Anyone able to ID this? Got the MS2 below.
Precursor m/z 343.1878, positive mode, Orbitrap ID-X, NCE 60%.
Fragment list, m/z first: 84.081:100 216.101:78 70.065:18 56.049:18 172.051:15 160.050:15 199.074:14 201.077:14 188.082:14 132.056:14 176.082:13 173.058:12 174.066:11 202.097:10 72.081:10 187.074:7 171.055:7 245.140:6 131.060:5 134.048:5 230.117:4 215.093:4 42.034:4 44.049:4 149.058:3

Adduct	[M+H]+
Formula	C17H22N6O2
Smiles	CCc1noc(C(C)N2CCN(c3cccc4[nH]c(=O)[nH]c34)CC2)n1
